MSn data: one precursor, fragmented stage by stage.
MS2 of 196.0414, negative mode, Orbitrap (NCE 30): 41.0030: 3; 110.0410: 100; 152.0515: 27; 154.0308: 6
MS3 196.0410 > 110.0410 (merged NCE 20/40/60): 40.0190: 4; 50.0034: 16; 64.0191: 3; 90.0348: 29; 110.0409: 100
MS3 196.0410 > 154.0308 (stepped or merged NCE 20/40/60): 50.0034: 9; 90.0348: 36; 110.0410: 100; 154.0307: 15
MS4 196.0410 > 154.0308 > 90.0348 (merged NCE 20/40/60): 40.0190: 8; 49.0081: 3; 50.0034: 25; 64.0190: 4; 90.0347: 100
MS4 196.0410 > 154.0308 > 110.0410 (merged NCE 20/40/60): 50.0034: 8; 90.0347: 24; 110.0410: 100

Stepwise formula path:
C9H7FNO3- -(C3H2O3)-> C6H5FN-
C9H7FNO3- -(C2H2O)-> C7H5FNO2- -(CHFO2)-> C6H4N-
C9H7FNO3- -(C2H2O)-> C7H5FNO2- -(CO2)-> C6H5FN-
Precursor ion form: [M-H]-. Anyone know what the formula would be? C9H8FNO3. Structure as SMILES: CC(=O)Nc1cc(F)ccc1C(=O)O. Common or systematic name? 2-Acetamido-4-fluorobenzoic acid.
